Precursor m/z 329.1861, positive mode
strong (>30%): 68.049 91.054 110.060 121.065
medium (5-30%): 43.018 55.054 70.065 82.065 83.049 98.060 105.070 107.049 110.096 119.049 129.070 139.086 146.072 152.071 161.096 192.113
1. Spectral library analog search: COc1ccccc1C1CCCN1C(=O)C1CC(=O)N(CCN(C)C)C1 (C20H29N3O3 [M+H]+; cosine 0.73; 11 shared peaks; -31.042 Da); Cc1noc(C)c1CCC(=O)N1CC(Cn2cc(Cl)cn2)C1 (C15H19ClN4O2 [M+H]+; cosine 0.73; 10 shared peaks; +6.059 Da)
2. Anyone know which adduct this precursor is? [M+H]+
3. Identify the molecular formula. C19H24N2O3
4. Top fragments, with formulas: 110.060 C6H8NO+; 91.054 C7H7+; 68.049 C4H6N+
5. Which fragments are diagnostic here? 91.054 = benzyl/tropylium; 70.065 = pyrrolinium (proline/pyrrolidine immonium)
6. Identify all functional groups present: amide, methoxy, benzene ring, pyrrolidine
7. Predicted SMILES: COc1ccc(C2CCN(C(=O)CCc3c(C)noc3C)C2)cc1
8. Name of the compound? 3-(3,5-dimethyl-1,2-oxazol-4-yl)-1-[3-(4-methoxyphenyl)pyrrolidin-1-yl]propan-1-one
9. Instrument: Orbitrap ID-X
10. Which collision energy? 60% (normalized)
